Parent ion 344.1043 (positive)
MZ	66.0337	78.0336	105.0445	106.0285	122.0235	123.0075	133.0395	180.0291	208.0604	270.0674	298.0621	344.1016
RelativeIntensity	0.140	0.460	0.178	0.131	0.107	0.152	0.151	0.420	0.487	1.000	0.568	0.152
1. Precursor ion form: [M+H]+
2. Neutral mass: 343.0968
3. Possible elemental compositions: C17H14FN3O4 (+0.6 ppm), C17H20ClF2NS (-0.8 ppm), C12H17F4N3O2S (-2.1 ppm); 44 CHNOPSFCl formulas within 5 ppm
4. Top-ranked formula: C17H14FN3O4
5. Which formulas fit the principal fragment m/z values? 298.0621 C15H9FN3O3+, 270.0674 C14H9FN3O2+, 122.0235 C6H4NO2+, 106.0285 C6H4NO+, 78.0336 C5H4N+, 66.0337 C4H4N+
6. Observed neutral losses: C2H6O (ethanol) to 298.0621
7. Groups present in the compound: ester, benzene ring, pyridine, aryl fluoride
8. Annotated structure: CCOC(=O)Cn1cc(-c2nc(-c3ccccc3F)no2)ccc1=O
9. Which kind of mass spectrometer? Orbitrap ID-X, MSn scans merged into one pseudo-MS2
10. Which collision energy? merged NCE 20/30/40/60
